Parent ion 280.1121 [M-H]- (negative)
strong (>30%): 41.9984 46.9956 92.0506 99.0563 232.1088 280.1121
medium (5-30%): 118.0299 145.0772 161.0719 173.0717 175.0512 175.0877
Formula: C13H19N3O2S
Neutral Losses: CH4S (methanethiol) to 232.1088
Smiles: CNC(=O)c1cccc(NC(=O)C(N)CCSC)c1
Instrument: Orbitrap ID-X, MSn scans merged into one pseudo-MS2
Collision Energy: stepped or merged NCE 20/30/40/60
